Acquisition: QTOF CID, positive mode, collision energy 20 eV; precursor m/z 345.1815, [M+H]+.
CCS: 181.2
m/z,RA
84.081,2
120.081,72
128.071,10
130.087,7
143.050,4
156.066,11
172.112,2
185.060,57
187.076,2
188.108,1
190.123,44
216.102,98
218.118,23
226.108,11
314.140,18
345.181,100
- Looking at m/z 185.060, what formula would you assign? C12H9O2+
- Neutral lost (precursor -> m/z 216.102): C6H11NO2
- Assigned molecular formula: C19H24N2O4
- How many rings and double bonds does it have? 9
- SMILES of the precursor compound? CN1C(=O)CCC(C(=O)N2CCCC(C(=O)O)C2)C1c1ccccc1
